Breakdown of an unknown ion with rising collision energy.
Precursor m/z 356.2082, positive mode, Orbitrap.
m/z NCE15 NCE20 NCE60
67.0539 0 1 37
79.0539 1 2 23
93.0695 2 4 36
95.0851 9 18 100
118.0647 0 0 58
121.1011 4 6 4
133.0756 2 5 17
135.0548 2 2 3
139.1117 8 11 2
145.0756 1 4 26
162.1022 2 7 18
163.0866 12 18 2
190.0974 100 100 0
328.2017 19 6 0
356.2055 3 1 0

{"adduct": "[M+H]+", "fragments": "139.1117 C9H15O+, 118.0647 C8H8N+, 95.0851 C7H11+, 93.0695 C7H9+, 79.0539 C6H7+, 67.0539 C5H7+", "formula": "C19H25N5O2", "smiles": "Cc1ccc(-c2nnn(CC(=O)NC3CCCC34CCOCC4)n2)cc1"}
